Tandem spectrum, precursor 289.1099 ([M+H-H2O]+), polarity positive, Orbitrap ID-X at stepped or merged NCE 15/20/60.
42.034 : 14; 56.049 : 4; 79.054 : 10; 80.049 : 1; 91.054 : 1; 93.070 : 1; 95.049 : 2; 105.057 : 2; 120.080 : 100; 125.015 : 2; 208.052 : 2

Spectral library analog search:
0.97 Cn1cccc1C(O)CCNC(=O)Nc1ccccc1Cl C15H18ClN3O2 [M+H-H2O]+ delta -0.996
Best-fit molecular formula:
C16H19ClN2O2
Major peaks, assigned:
120.080 C8H10N+, 79.054 C6H7+, 42.034 C2H4N+
Single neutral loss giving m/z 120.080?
C8H8ClNO
Assigned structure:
Cn1cccc1C(O)CCNC(=O)Cc1ccccc1Cl
